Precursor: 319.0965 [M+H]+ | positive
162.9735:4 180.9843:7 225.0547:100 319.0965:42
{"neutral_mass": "318.0892", "formula": "C20H14O4", "fragments": "225.0547 C14H9O3+", "rdbe": "14", "class": "Benzofurans / Benzofuranones", "name": "phenolphthalein", "smiles": "O=C1OC(c2ccc(O)cc2)(c2ccc(O)cc2)c2ccccc21", "instrument": "Orbitrap ID-X", "collision_energy": "NCE 20"}
